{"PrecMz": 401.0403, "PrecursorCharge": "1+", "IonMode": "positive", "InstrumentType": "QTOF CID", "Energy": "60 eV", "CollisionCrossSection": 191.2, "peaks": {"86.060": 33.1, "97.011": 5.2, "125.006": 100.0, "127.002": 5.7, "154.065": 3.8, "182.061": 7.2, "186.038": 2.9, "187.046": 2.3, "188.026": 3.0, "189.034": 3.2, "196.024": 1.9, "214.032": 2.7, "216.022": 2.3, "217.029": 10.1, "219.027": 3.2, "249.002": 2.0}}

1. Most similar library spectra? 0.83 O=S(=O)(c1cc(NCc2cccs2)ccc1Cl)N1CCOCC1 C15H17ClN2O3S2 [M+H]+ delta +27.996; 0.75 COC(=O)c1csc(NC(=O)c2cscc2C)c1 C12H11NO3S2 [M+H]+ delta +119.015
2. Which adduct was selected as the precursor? [M+H]+
3. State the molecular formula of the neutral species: C16H17ClN2O4S2
4. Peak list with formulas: 125.006 C6H5OS+; 97.011 C5H5S+; 86.060 C4H8NO+
5. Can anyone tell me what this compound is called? N-[4-chloro-3-(morpholine-4-sulfonyl)phenyl]-5-methylthiophene-2-carboxamide
6. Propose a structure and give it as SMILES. Cc1ccc(C(=O)Nc2ccc(Cl)c(S(=O)(=O)N3CCOCC3)c2)s1
